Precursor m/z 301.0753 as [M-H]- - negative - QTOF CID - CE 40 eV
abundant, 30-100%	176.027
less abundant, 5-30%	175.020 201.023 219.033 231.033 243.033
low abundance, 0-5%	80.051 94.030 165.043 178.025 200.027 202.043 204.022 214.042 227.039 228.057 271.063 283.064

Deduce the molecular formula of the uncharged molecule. C16H15ClN2O2. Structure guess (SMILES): O=C(c1cc(-c2ccc(Cl)cc2)c[nH]1)N1CCC12COC2.
